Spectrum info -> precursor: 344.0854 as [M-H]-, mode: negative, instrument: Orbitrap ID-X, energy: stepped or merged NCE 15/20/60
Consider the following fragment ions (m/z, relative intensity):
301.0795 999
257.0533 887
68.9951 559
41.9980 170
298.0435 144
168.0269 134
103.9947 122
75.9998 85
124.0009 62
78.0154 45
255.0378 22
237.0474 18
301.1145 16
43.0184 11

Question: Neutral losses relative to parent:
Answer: CHNO (isocyanic acid) to 301.0795; C2H6O (ethanol) to 298.0435
Question: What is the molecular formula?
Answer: C14H14F3N3O4
Question: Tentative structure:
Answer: CCOC(=O)NC1(C(F)(F)F)NC(=O)N(c2ccc(C)cc2)C1=O
